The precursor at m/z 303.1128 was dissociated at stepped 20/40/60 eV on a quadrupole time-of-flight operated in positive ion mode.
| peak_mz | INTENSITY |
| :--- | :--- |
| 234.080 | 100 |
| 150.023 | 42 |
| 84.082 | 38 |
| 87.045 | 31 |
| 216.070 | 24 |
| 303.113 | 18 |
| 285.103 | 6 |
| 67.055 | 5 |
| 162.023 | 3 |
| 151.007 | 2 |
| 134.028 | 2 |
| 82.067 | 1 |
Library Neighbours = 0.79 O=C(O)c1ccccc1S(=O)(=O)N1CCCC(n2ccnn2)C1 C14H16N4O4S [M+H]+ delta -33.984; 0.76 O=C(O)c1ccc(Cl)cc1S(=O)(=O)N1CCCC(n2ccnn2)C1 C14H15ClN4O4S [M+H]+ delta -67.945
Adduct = [M+H]+
Neutral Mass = 302.1049
Candidate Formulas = C12H19F4O2P (-1.2 ppm), C11H18N4O4S (+2.1 ppm), C7H17F2N6O3P (-4.2 ppm), C17H13F3N2 (+8.1 ppm); 51 CHNOPSFCl formulas within 10 ppm
Formula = C11H18N4O4S
Fragments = 234.080 C9H16NO4S+; 150.023 C4H8NO3S+; 84.082 C5H10N+
Diagnostic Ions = 84.082 = tetrahydropyridinium (piperidine type)
Rdbe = 5
Smiles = O=C(O)CCCS(=O)(=O)N1CCCC(n2ccnn2)C1
